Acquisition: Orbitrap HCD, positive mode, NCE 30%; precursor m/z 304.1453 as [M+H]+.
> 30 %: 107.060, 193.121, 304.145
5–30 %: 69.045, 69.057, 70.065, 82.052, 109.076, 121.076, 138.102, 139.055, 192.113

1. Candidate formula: C16H18FN3O2
2. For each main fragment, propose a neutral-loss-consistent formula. 193.121 C10H15N3O+, 192.113 C10H14N3O+, 139.055 C8H8FO+, 109.076 C6H9N2+, 107.060 C6H7N2+, 82.052 C4H6N2+, 70.065 C4H8N+, 69.057 C4H7N+
3. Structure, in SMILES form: CC(Oc1ccccc1F)C(=O)N1CC(Cn2ccnc2)C1
